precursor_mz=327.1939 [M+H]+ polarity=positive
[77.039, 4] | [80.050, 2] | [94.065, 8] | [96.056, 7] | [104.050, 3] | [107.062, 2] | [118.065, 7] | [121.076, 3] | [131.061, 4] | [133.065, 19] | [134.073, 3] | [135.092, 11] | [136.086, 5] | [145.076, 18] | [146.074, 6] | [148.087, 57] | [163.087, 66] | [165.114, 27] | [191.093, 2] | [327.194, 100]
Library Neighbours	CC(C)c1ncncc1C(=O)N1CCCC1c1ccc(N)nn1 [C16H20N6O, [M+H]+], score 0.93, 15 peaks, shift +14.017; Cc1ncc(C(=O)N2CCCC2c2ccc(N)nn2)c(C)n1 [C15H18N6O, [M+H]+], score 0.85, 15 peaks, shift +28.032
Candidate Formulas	C9H24ClFN10 (+2.5 ppm), C13H30N2O5S (-2.8 ppm), C17H22N6O (+3.4 ppm), C12H28FN4O3P (-5.2 ppm), C19H31ClS (+9.6 ppm); 31 CHNOPSFCl formulas within 10 ppm
Formula	C17H22N6O
Smiles	Cc1ncc(C(=O)N2CCCC2c2ccc(N)nn2)c(C(C)C)n1
Instrument	Bruker timsTOF Pro 2
Collision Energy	20/40/60 eV combined
Ccs	182.7
